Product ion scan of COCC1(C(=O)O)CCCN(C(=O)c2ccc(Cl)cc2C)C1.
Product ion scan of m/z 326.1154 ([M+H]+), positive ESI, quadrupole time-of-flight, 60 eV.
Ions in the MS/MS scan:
89.039:0.16 C7H5+
90.047:0.05 C7H6+
99.000:0.09
125.016:1.00 C7H6Cl+
153.011:0.26 C8H6ClO+
